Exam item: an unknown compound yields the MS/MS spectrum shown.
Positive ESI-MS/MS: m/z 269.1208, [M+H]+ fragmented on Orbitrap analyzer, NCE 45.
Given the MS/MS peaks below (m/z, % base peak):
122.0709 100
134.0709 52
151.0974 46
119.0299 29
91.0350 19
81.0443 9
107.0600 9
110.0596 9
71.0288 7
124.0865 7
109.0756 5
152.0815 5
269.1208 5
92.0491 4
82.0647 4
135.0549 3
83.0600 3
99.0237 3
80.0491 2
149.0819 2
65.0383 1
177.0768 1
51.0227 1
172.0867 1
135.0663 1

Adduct [M+H]+ -> M = 269.1208 - 1.0073 = 268.1135 Da
11 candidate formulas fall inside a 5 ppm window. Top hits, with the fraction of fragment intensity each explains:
C12H14F2N4O -0.2 ppm, 100%
C15H13FN4 +4.1 ppm, 79%
C9H15F3N4O2 -4.4 ppm, 31%
C11H18F2O5 +4.8 ppm, 17%
The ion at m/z 91.0350 discriminates the candidates: C12H14F2N4O gives C4H5F2+, while C15H13FN4 offers no subformula.
The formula C12H14F2N4O best accounts for the observed fragments, at -0.2 ppm and RDBE 7.
Main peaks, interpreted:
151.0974 C7H11N4+, loss of C5H4F2O
134.0709 C7H8N3+, loss of C5H7F2NO
124.0865 C6H10N3+, loss of C6H5F2NO
122.0709 C6H8N3+, loss of C6H7F2NO
119.0299 C5H5F2O+, loss of C7H10N4
110.0596 C6H8NO+, loss of C6H7F2N3
107.0600 C6H7N2+, loss of C6H8F2N2O
91.0350 C4H5F2+, loss of C8H10N4O
71.0288 C4H4F+, loss of C8H11FN4O
Pieces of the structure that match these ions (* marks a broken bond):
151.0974 *N1CCc2nc(N)ncc2C1
119.0299 *C(=O)C1CC1C(F)F
91.0350 *C1CC1C(F)F
Spectrum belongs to 6-[(1S,2S)-2-(difluoromethyl)cyclopropanecarbonyl]-5H,6H,7H,8H-pyrido[4,3-d]pyrimidin-2-amine (C12H14F2N4O); structure given as Nc1ncc2c(n1)CCN(C(=O)C1CC1C(F)F)C2.
